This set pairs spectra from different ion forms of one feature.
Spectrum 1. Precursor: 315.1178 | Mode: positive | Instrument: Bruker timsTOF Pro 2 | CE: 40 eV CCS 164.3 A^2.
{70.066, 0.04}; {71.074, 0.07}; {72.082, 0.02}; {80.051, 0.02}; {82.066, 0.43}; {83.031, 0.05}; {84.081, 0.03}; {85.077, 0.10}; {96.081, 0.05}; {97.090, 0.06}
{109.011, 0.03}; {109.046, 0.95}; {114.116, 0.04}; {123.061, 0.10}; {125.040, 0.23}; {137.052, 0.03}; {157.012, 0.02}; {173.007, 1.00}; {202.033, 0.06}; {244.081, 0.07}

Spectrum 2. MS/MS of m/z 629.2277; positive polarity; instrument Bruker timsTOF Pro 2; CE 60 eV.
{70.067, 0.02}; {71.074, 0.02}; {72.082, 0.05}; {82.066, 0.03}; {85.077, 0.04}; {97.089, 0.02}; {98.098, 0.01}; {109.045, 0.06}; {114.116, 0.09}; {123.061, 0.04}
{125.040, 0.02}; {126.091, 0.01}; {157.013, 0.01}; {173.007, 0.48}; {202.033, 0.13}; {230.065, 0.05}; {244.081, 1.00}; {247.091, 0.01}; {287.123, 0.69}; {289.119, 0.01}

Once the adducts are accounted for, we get 314.1105 from 315.1178 as [M+H]+; 314.1102 from 629.2277 as [2M+H]+.
- Provide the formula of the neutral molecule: C14H19FN2O3S
- Label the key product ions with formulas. from the [M+H]+ precursor, 173.007 C7H6FO2S+, 109.046 C7H6F+, 85.077 C4H9N2+, 82.066 C5H8N+, 71.074 C4H9N+
- Best-matching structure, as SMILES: CCC1C(=O)NCCCN1S(=O)(=O)c1c(C)cccc1F
- Compound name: (3S)-3-ethyl-4-(2-fluoro-6-methylbenzenesulfonyl)-1,4-diazepan-2-one
